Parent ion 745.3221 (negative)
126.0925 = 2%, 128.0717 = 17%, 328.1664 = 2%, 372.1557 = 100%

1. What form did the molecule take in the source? [2M-H]-
2. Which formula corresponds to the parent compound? C19H23N3O5
3. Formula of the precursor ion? C38H45N6O10-
4. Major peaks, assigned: 372.1557 C19H22N3O5-; 128.0717 C6H10NO2-
5. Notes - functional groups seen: carboxylic acid; amide; methoxy; benzene ring; piperidine
6. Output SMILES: COc1ccc(-c2noc(CCCC(=O)N3CCCC(C(=O)O)C3)n2)cc1
7. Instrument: Bruker timsTOF Pro 2
8. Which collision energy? 20/40/60 eV combined
9. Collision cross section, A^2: 261.1
